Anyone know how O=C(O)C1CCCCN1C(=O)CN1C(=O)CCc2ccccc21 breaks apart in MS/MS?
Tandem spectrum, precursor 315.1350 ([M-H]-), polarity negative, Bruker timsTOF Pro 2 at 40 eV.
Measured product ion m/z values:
m/z (Th): 128.0714 186.0554 158.0620 168.0430 146.0577 146.0615 132.0459 157.0543
Intensity: 100.0 52.7 22.9 9.8 6.9 6.6 5.7 4.8
ion: [C6H10NO2-] [C11H8NO2-] [C10H8NO-] - - [C9H8NO-] [C8H6NO-] [C10H7NO-]
CCS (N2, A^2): 188.3
